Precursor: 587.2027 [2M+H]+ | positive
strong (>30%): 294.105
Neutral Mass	293.0976
Formula	C14H13F2N3O2
Fragments	294.105 C14H14F2N3O2+
Rdbe	9
Instrument	Bruker timsTOF Pro 2
Collision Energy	20 eV
Ccs	211.6
